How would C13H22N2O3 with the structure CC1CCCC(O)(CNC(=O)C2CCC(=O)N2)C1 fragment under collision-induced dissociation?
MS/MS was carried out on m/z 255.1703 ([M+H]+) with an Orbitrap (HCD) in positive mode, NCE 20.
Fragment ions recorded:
237.1598 89
129.0654 100
126.1273 25
109.1008 87
84.0440 33
67.0538 4
